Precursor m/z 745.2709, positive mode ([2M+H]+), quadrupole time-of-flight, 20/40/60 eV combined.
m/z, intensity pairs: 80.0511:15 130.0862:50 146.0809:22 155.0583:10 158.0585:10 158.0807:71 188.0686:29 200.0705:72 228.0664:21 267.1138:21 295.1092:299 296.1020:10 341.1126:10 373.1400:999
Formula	C19H20N2O6
Fragments	373.1400 C19H21N2O6+, 295.1092 C17H15N2O3+, 200.0705 C12H10NO2+
Rdbe	11
Smiles	COC(=O)C1CC(O)CN1C(=O)COc1ccc(Oc2ccccn2)cc1
